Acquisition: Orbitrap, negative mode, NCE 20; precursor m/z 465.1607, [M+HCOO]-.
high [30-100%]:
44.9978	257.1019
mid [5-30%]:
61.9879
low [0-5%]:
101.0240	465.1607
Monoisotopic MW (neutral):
420.1632
Formula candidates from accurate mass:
C18H28O11 (-1.6 ppm), C22H26ClFN2O3 (+2.1 ppm), C12H27ClF2N8O2S (-2.2 ppm), C25H25ClN2O2 (+4.9 ppm); 89 CHNOPSFCl formulas within 5 ppm
Molecular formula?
C18H28O11
What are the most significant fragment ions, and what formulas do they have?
257.1019 C12H17O6-, 101.0240 C4H5O3-, 44.9978 CHO2-
Chemotaxonomic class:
Organic oxygen compounds > Organooxygen compounds > Carbohydrates and carbohydrate conjugates
Any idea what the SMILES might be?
COC(=O)C1=COC(OC2OC(CO)C(O)C(O)C2O)C2C(C)OC(OC)CC12
Name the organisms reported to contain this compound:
Cornus officinalis, Sarracenia purpurea, Sarracenia alata
